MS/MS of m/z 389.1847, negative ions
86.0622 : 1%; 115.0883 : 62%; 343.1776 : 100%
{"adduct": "[M+HCOO]-", "neutral_mass": "344.1848", "candidate_formulas": "C13H30F2N4S2 (-4.4 ppm), C17H32Cl2F2 (+4.6 ppm), C18H24N4O3 (+4.8 ppm), C13H22F2N8O (-5.7 ppm), C13H25ClN8O (+7.3 ppm); 41 CHNOPSFCl formulas within 10 ppm", "formula": "C18H24N4O3", "fragments": "343.1776 C18H23N4O3-; 115.0883 C5H11N2O-", "smiles": "Cc1ccc(-c2nc(CCNC(=O)NCC(C)(C)C(N)=O)co2)cc1", "instrument": "Bruker timsTOF Pro 2", "collision_energy": "20 eV", "ccs": "203.0"}
